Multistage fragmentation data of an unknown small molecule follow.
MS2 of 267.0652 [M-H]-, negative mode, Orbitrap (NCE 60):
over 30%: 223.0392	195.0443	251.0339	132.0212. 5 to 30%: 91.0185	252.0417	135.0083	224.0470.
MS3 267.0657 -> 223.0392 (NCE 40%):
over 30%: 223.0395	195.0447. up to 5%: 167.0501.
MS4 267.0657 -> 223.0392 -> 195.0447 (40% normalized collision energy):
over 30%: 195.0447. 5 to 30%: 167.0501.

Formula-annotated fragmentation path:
C16H11O4- -(C2H4O)-> C14H7O3- -(CO)-> C13H7O2-
Question: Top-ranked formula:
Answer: C16H12O4
Question: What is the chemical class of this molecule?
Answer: Phenylpropanoids and polyketides > Isoflavonoids > O-methylated isoflavonoids
Question: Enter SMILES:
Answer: COc1ccc(-c2coc3cc(O)ccc3c2=O)cc1
Question: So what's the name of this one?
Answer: formononetin
